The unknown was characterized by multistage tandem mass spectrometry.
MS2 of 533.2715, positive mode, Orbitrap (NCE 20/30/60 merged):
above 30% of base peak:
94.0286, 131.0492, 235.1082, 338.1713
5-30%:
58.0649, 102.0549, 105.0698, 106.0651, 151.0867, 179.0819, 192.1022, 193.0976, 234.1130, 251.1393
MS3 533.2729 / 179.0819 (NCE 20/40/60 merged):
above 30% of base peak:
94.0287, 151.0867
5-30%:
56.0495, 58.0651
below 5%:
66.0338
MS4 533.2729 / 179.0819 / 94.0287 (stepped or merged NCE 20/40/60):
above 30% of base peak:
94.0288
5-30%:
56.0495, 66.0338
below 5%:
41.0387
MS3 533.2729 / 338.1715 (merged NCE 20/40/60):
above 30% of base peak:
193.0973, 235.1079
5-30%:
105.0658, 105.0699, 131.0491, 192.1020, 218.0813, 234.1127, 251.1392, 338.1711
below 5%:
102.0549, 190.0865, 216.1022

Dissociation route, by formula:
C25H37N6O7+, minus C16H26N4O5 gives C9H11N2O2+, minus C4H7NO gives C5H4NO+
C25H37N6O7+, minus C9H13N3O2 gives C16H24N3O5+
{"adduct": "[M+NH4]+", "formula": "C25H33N5O7", "class": "Peptidomimetics / Hybrid peptides", "smiles": "CCC(NC(=O)CC(NC(=O)C(CO)NC(=O)C(CC)NC(=O)c1ccc[nH]1)c1ccccc1)C(=O)O", "name": "Asterinin D"}
